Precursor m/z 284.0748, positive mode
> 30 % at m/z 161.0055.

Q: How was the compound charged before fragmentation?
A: [M+H-H2O]+
Q: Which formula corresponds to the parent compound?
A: C16H15NO3S
Q: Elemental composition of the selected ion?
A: C16H14NO2S+
Q: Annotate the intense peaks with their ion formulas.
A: 161.0055 C9H5OS+
Q: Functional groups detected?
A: amide, alcohol, benzene ring, furan, thiophene
Q: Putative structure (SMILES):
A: CC(O)(CNC(=O)c1cc2ccccc2s1)c1ccco1
Q: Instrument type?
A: Orbitrap ID-X
Q: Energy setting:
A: 30% (normalized)
